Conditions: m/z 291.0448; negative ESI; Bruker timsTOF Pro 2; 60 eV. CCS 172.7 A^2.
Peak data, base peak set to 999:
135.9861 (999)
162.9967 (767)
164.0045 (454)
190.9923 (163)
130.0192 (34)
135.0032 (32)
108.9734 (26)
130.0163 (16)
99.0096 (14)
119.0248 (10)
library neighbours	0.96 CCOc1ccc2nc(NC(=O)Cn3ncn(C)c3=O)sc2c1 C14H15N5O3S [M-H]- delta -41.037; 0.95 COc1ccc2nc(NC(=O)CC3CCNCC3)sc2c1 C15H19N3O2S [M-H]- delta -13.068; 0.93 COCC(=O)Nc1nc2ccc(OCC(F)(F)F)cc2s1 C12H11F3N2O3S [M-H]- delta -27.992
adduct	[M-H]-
neutral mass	292.0518
formula	C13H12N2O4S
fragments	190.9923 C8H3N2O2S-; 162.9967 C7H3N2OS-; 135.0032 C6H3N2S-
smiles	COc1ccc2nc(N3CC(C(=O)O)CC3=O)sc2c1
